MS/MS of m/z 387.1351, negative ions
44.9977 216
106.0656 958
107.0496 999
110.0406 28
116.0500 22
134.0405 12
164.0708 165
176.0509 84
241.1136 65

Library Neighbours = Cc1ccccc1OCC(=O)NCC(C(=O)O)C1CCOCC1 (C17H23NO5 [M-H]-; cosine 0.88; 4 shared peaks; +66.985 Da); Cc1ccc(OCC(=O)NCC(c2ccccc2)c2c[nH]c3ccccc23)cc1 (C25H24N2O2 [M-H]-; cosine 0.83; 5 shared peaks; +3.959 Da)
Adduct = [M+HCOO]-
Formula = C19H19FN2O3
Fragments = 241.1136 C15H14FN2-; 164.0708 C9H10NO2-; 107.0496 C7H7O-; 106.0656 C7H8N-
Groups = amide, lactam, benzene ring, aryl fluoride
Smiles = Cc1ccccc1OCC(=O)NC1CC(=O)N(c2ccc(F)cc2)C1
Instrument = Orbitrap ID-X
Collision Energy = NCE 60
